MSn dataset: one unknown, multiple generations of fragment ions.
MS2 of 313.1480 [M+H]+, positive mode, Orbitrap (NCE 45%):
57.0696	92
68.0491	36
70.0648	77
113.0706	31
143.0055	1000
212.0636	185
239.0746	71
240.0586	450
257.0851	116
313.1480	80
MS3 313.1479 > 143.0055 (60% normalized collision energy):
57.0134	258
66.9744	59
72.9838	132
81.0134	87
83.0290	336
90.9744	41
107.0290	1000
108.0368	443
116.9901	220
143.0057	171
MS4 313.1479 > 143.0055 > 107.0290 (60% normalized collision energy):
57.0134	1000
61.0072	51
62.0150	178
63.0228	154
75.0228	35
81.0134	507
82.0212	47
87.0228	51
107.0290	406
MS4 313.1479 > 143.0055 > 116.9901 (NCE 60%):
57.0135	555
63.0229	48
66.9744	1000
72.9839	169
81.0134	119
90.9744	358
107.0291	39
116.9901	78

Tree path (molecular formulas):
C16H23ClFN2O+ -(C9H18N2O)-> C7H5ClF+ -(ClH)-> C7H4F+
C16H23ClFN2O+ -(C9H18N2O)-> C7H5ClF+ -(C2H2)-> C5H3ClF+
Formula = C16H22ClFN2O
Smiles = CC(C)(C)NC(=O)C1CCN(Cc2c(F)cccc2Cl)C1
